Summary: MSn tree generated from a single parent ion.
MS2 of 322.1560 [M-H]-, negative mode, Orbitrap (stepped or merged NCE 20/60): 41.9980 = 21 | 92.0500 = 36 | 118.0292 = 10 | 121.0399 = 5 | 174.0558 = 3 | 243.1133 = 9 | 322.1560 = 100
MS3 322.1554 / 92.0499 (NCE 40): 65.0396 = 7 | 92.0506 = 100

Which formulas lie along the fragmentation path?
C19H20N3O2-, minus C13H14N2O2 gives C6H6N-
formula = C19H21N3O2
smiles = O=C(Nc1cccc(C(=O)NC2CCCCC2)c1)c1cccnc1
name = N-{3-[(cyclohexylamino)carbonyl]phenyl}nicotinamide
